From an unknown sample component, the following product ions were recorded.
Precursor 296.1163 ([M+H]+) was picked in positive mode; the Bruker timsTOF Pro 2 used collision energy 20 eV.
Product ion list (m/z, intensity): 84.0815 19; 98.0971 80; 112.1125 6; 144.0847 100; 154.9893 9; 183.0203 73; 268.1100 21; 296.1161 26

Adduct [M+H]+ -> M = 296.1163 - 1.0073 = 295.1090 Da
A 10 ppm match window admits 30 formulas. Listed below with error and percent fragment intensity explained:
C11H21NO6S +0.2 ppm, 93%
C7H18ClN9S -1.4 ppm, 67%
C12H14FN5O3 +3.2 ppm, 68%
C9H19Cl2N7 +3.8 ppm, 68%
C10H16F3N5S +4.0 ppm, 100%
Most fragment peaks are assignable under C10H16F3N5S, so it is kept (+4.0 ppm, RDBE 4).
The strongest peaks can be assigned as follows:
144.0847 C7H14NS+, loss of C3H3F3N4
112.1125 C7H14N+, loss of C3H3F3N4S
98.0971 C6H12N+, loss of C4H5F3N4S
84.0815 C5H10N+, loss of C5H7F3N4S; tetrahydropyridinium (piperidine type)
Parts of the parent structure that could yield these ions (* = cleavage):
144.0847 *SCCN1CCCCC1
112.1125 *CCN1CCCCC1
98.0971 *CN1CCCCC1
84.0815 *N1CCCCC1
Note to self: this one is FC(F)(F)Cn1nnnc1SCCN1CCCCC1, C10H16F3N5S.
